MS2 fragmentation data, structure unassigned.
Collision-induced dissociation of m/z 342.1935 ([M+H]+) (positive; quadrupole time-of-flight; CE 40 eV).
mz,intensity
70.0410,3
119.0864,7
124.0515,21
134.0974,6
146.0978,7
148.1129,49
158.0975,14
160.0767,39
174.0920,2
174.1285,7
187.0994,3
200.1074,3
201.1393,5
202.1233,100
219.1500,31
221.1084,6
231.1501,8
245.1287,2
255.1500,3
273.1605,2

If [M+H]+ is correct, the neutral compound is 342.1935 - 1.0073 = 341.1862 Da.
Candidates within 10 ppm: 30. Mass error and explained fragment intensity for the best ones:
C15H24FN5O3 -0.3 ppm, 94%
C16H28N3O3P -1.8 ppm, 95%
C18H23N5O2 +3.1 ppm, 100%
C13H24ClN9 +5.6 ppm, 96%
C15H27N5O2S -6.8 ppm, 96%
Result: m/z 221.1084 explained (C15H13N2+, C18H23N5O2); not explained (C13H24ClN9).
The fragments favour C18H23N5O2 (+3.1 ppm; RDBE 10).
So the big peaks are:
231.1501 C14H19N2O+, loss of C4H5N3O
219.1500 C13H19N2O+, loss of C5H5N3O
202.1233 C13H16NO+, loss of C5H8N4O
174.1285 C12H16N+, loss of C6H8N4O2
160.0767 C10H10NO+, loss of C8H14N4O
158.0975 C11H12N+, loss of C7H12N4O2
148.1129 C10H14N+, loss of C8H10N4O2
146.0978 C10H12N+, loss of C8H12N4O2
124.0515 C5H6N3O+, loss of C13H18N2O
Substructure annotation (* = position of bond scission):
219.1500 *NC1CCN(c2c(C)cc(C)cc2C)C1=O
202.1233 *C1CCN(c2c(C)cc(C)cc2C)C1=O
160.0767 *C(=O)N(*)c1c(C)cc(C)cc1C
158.0975 *CCN(*)c1c(C)cc(C)cc1C
The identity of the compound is Cc1cc(C)c(N2CCC(NC(=O)CCn3cncn3)C2=O)c(C)c1, formula C18H23N5O2.
